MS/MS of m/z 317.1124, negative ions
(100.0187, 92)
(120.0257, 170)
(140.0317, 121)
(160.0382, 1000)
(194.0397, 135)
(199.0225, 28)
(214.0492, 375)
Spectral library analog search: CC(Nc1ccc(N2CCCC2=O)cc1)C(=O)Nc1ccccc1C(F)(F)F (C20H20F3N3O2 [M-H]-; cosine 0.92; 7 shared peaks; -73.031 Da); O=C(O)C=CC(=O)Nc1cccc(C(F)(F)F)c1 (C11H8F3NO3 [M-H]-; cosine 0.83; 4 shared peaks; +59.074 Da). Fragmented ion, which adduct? [M-H]-. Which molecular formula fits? C14H17F3N2O3. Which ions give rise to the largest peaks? 214.0492 C10H7F3NO-; 160.0382 C7H5F3N-; 140.0317 C7H4F2N-; 120.0257 C7H3FN-; 100.0187 C7H2N-. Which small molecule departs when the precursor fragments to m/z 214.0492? C4H9NO2. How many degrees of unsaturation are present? 6. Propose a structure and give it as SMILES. CC(C(=O)Nc1ccccc1C(F)(F)F)N1CC(O)C(O)C1. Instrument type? Bruker timsTOF Pro 2. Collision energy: 60 eV. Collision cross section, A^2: 166.5.
